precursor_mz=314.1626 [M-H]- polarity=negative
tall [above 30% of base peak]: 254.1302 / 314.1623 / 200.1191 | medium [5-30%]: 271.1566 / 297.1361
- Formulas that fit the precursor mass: C16H21N5O2 (+1.1 ppm), C13H25ClF3N3 (+3.1 ppm), C8H26ClN9S (-6.9 ppm), C12H27ClFN3O3 (-8.3 ppm), C16H26FNO2S (+9.7 ppm); 24 CHNOPSFCl formulas within 10 ppm
- Formula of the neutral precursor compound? C16H21N5O2
- Peak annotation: 297.1361 C16H17N4O2-; 271.1566 C15H19N4O-; 254.1302 C15H16N3O-; 200.1191 C12H14N3-
- Neutral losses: H3N (ammonia) to 297.1361, CHNO (isocyanic acid) to 271.1566
- SMILES: NC(=O)NCCC(=O)N1CCC(c2nc3ccccc3[nH]2)CC1
- MS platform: Bruker timsTOF Pro 2
- Which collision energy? 20 eV
- CCS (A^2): 172.9
